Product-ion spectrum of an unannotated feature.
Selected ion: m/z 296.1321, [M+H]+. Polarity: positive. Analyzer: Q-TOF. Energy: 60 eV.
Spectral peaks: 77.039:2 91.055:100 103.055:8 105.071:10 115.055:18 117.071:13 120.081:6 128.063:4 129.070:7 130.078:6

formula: C15H21NO3S
smiles: C(c1ccccc1)C(NC(=O)CCS(C)(=O)=O)C1CC1
